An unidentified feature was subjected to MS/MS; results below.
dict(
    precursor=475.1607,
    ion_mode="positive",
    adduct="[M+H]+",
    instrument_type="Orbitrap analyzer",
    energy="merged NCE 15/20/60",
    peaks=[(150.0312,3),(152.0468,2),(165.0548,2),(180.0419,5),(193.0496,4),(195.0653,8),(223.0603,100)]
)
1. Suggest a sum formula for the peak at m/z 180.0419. C9H8O4+
2. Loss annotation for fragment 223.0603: C13H16O5
3. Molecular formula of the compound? C24H26O10
4. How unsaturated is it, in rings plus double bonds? 12
5. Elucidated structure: COC(=O)c1cc(OC)cc(OC)c1C(=O)c1c(OC)cc2c(c1O)C1CCC(O)C(C)(O2)O1
